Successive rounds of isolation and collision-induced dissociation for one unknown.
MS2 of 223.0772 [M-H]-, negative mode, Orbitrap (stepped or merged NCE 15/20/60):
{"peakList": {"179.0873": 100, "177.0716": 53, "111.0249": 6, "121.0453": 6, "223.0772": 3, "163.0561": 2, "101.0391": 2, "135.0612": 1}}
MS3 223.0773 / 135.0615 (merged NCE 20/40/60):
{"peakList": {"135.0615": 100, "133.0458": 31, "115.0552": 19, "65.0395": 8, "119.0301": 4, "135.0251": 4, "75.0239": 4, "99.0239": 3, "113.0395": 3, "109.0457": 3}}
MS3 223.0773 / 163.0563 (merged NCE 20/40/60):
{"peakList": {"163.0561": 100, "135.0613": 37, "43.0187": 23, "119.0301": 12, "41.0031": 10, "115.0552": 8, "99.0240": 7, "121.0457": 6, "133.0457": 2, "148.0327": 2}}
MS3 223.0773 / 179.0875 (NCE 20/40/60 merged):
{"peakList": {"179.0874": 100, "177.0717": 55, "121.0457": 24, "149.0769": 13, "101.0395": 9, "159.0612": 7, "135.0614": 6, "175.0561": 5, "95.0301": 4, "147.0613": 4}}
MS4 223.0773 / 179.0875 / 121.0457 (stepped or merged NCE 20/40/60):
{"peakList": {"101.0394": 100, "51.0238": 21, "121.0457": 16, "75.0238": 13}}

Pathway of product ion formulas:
C12H12FO3-, minus C3H4O3 gives C9H8F-
C12H12FO3-, minus C2H4O2 gives C10H8FO-
C12H12FO3-, minus CO2 gives C11H12FO-, minus C3H6O gives C8H6F-
{"formula": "C12H13FO3", "smiles": "O=C(O)C1(c2cccc(F)c2)CCOCC1"}
